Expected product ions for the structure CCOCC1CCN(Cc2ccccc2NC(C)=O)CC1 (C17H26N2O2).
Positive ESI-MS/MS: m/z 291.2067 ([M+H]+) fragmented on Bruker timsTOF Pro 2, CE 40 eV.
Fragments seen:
- dominant: 106.066 [C7H8N+] 148.077 [C9H10NO+]
- intermediate: 98.097 [C6H12N+] 130.066 [C9H8N+] 144.139 [C8H18NO+]
CCS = 171.3
